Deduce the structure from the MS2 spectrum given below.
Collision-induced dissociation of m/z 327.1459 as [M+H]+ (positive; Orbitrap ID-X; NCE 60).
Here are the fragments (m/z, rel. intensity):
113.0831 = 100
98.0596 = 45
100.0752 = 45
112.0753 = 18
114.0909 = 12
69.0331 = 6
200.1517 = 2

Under [M+H]+, neutral M equals 327.1459 - 1.0073 = 326.1386 Da.
Accurate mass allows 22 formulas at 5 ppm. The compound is C16H23ClN2O3 (-3.4 ppm, 6 rings plus double bonds).
Can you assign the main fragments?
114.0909 C6H12NO+, loss of C10H12ClNO2
113.0831 C6H11NO+, loss of C10H13ClNO2
112.0753 C6H10NO+, loss of C10H14ClNO2
100.0752 C5H10NO+, loss of C11H14ClNO2; methylene-morpholinium
98.0596 C5H8NO+, loss of C11H16ClNO2
Substructure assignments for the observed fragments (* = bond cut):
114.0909 *CCN1CCOCC1
113.0831 *CCN1CCOCC1
112.0753 *CCN1CCOCC1
100.0752 *CN1CCOCC1
Taken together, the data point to CC(C)(Oc1ccc(Cl)cc1)C(=O)NCCN1CCOCC1 (C16H23ClN2O3).
